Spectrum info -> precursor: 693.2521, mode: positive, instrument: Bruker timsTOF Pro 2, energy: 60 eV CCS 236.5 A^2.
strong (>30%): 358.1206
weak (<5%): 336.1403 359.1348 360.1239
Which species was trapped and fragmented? [2M+Na]+. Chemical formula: C16H21N3O3S.
